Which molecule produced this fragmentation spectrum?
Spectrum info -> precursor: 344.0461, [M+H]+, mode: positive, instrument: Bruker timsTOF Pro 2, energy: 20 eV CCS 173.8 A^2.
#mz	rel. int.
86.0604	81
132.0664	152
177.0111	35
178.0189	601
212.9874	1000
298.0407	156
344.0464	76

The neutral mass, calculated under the [M+H]+ assumption, is 344.0461 - 1.0073 = 343.0388 Da.
110 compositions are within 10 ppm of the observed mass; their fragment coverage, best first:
C9H12F2N3O7P +2.1 ppm, 100%
C7H14F4N3O4PS +2.8 ppm, 100%
C15H15Cl2NO4 +2.9 ppm, 100%
C10H8F2N7O3P -1.8 ppm, 85%
C11H8ClF2N7O2 -2.3 ppm, 85%
Rather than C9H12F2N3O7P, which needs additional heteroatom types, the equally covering C15H15Cl2NO4 is selected (+2.9 ppm, RDBE 8).
Diagnostic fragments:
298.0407 C14H14Cl2NO2+, loss of formic acid (or H2O + CO) (CH2O2)
212.9874 C10H7Cl2O+, loss of C5H9NO3
177.0111 C10H6ClO+, loss of C5H10ClNO3
132.0664 C5H10NO3+, loss of C10H6Cl2O
86.0604 C4H8NO+, loss of C11H8Cl2O3
Substructures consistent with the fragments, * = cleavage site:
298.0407 *C1COCCN1C(=O)C1CC1c1cccc(Cl)c1Cl
212.9874 *C(=O)C1CC1c1cccc(Cl)c1Cl
132.0664 *N1CCOCC1C(=O)O
86.0604 *C1COCCN1*
Structure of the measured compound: 4-[2-(2,3-dichlorophenyl)cyclopropanecarbonyl]morpholine-3-carboxylic acid, C15H15Cl2NO4, c1(Cl)c(Cl)cccc1C1CC1C(=O)N1CCOCC1C(=O)O.
